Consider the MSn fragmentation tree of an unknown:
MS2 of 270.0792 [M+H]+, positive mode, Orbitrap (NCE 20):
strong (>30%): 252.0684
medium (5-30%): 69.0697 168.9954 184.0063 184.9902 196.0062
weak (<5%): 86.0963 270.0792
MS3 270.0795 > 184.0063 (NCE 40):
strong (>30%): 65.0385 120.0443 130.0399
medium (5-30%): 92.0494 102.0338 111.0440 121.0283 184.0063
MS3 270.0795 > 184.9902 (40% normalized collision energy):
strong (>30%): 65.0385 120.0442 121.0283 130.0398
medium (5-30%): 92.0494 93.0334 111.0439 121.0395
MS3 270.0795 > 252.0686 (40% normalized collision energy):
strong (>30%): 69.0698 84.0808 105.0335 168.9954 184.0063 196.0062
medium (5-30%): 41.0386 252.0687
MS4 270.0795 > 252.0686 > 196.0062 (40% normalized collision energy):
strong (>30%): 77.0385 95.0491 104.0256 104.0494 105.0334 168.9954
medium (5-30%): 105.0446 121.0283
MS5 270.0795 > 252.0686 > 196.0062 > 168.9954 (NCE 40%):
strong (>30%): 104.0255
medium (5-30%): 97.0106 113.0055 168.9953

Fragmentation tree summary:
C12H16NO4S+ -(C5H10O)-> C7H6NO3S+
C12H16NO4S+ -(C5H11N)-> C7H5O4S+
C12H16NO4S+ -(H2O)-> C12H14NO3S+ -(C4H8)-> C8H6NO3S+ -(CHN)-> C7H5O3S+
Formula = C12H15NO4S
Smiles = O=C(O)c1ccccc1S(=O)(=O)N1CCCCC1
